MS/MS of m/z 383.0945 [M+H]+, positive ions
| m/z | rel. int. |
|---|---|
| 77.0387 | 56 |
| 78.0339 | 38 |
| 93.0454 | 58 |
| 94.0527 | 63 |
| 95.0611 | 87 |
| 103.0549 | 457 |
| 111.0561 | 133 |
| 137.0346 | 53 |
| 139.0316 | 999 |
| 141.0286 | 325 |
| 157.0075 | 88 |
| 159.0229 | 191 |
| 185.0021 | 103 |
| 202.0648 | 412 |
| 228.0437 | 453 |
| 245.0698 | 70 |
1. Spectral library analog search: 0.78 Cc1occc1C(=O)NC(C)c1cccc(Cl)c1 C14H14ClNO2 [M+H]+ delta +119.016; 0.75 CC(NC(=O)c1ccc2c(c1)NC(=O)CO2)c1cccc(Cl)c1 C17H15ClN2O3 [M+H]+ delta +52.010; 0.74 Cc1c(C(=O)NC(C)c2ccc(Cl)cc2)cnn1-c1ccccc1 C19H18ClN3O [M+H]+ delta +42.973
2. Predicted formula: C16H19ClN4O3S
3. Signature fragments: 77.0387 = phenyl
4. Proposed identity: 1-[1-(3-chlorophenyl)ethyl]-3-[5-(dimethylsulfamoyl)pyridin-2-yl]urea
5. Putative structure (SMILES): CC(NC(=O)Nc1ccc(S(=O)(=O)N(C)C)cn1)c1cccc(Cl)c1
6. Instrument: Bruker timsTOF Pro 2
7. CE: 40 eV
8. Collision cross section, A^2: 192.3
